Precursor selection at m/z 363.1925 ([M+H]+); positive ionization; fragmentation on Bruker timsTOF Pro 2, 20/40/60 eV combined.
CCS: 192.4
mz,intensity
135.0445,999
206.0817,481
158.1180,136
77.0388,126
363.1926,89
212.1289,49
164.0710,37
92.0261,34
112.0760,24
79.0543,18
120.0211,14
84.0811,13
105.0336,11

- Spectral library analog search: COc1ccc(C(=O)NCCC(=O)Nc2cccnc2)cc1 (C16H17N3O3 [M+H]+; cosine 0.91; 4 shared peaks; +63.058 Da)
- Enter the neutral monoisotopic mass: 362.1842
- Which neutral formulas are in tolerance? C19H26N2O5 (+2.9 ppm), C9H25ClF2N10O (-4.7 ppm), C14H27ClN6O3 (+5.3 ppm), C11H29Cl2FN8 (-6.6 ppm), C22H28F2S (-7.6 ppm); 52 CHNOPSFCl formulas within 10 ppm
- MolecularFormula: C19H26N2O5
- Interpreted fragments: 212.1289 C11H18NO3+; 206.0817 C11H12NO3+; 158.1180 C8H16NO2+; 135.0445 C8H7O2+; 77.0388 C6H5+
- Connectivity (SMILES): C1CC(C(=O)OCC)CCN1C(=O)CCNC(=O)c1ccccc1OC
